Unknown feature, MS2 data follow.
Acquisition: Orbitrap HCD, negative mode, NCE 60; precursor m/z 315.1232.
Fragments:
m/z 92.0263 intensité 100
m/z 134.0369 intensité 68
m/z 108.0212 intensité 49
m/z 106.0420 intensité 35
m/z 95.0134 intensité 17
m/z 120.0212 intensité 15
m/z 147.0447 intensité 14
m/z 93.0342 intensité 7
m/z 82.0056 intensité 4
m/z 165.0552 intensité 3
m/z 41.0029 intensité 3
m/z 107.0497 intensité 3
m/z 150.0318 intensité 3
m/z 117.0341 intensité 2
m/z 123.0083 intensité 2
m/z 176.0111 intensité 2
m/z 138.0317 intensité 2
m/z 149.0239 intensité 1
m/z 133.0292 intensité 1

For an [M-H]- ion, the uncharged species has mass 315.1232 + 1.0073 = 316.1305 Da.
There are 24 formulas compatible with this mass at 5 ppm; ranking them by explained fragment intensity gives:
C13H21ClN4O3 +0.8 ppm, 100%
C12H21N4O4P +1.4 ppm, 100%
C18H20O5 -1.9 ppm, 100%
C11H17FN6O4 +3.0 ppm, 100%
Equal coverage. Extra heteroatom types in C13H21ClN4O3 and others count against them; C18H20O5 stands (-1.9 ppm, RDBE 9).
Product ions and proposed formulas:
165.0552 C9H9O3-, loss of C9H10O2
147.0447 C9H7O2-, loss of C9H12O3
134.0369 C8H6O2-, loss of C10H13O3
120.0212 C7H4O2-, loss of C11H15O3
106.0420 C7H6O-, loss of C11H13O4
93.0342 C6H5O-, loss of C12H14O4
92.0263 C6H4O-, loss of C12H15O4
Candidate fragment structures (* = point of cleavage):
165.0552 *c1c(OC)cc(OC)cc1OC
147.0447 *CCC(=O)c1ccc(O)cc1
134.0369 *CC(=O)c1ccc(O)cc1
120.0212 *C(=O)c1ccc(O)cc1
Which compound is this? Loureirin B, C18H20O5, SMILES COc1cc(OC)c(CCC(=O)c2ccc(O)cc2)c(OC)c1.
How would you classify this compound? Linear 1,3-diarylpropanoids / Chalcones and dihydrochalcones
What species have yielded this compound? Garcinia dulcis
